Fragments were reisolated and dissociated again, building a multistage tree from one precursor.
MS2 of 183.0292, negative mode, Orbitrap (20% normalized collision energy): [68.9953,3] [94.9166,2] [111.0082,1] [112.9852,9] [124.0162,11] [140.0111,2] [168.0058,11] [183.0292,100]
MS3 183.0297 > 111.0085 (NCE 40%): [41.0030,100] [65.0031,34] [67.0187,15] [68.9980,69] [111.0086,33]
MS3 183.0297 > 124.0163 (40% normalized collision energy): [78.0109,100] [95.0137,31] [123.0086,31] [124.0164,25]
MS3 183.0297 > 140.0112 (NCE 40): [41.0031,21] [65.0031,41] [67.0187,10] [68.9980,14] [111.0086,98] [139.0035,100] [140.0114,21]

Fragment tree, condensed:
C8H7O5- -(C2H3O2)-> C6H4O3-
C8H7O5- -(C2H3O)-> C6H4O4-
1. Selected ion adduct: [M-H]-
2. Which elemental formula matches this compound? C8H8O5
3. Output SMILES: COC(=O)c1cc(O)c(O)c(O)c1
4. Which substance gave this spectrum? Methyl gallate
